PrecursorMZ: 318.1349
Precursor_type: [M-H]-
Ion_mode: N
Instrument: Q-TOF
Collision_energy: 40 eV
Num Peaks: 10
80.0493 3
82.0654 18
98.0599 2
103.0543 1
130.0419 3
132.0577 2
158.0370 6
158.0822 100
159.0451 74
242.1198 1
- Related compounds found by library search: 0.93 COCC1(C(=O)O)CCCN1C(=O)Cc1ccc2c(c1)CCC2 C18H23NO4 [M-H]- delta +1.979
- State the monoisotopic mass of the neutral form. 319.1420
- Molecular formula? C17H21NO5
- What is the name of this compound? 1-[2-(2,3-dihydro-1-benzofuran-5-yl)acetyl]-2-(methoxymethyl)pyrrolidine-2-carboxylic acid
- Any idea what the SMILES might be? COCC1(C(=O)O)CCCN1C(=O)Cc1ccc2c(c1)CCO2
